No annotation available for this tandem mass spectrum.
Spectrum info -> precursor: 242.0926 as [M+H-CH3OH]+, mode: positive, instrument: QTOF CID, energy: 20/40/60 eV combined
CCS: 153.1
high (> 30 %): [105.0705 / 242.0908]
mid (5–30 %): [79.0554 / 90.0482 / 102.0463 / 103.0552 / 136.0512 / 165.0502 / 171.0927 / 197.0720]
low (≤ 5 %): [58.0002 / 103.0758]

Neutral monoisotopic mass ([M+H-CH3OH]+): 242.0926 + 31.0189 = 273.1115 Da
25 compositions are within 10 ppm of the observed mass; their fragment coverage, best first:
C14H15N3O3 +0.7 ppm, 95%
C11H16FN3O4 -3.5 ppm, 95%
C12H20NO4P -5.3 ppm, 95%
C13H20ClNO3 -6.0 ppm, 95%
Tied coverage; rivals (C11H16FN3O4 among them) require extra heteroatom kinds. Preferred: C14H15N3O3, +0.7 ppm, RDBE 9.
With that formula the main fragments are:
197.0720 C12H9N2O+, loss of formamide (or NH3 + CO) (CH3NO)
136.0512 C6H6N3O+, loss of C7H6O
105.0705 C8H9+, loss of C5H3N3O2
103.0552 C8H7+, loss of C5H5N3O2
102.0463 C8H6+, loss of C5H6N3O2
90.0482 C7H6+, loss of C6H6N3O2
79.0554 C6H7+, loss of C7H5N3O2
Fragment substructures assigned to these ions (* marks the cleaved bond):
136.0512 *c1[nH]ncc1NC(=O)C(*)C
105.0705 *C(C)c1ccccc1
103.0552 *C(C)c1ccccc1
90.0482 *C(*)c1ccccc1
ID: COC(=O)c1[nH]ncc1NC(=O)C(C)c1ccccc1  FORMULA: C14H15N3O3
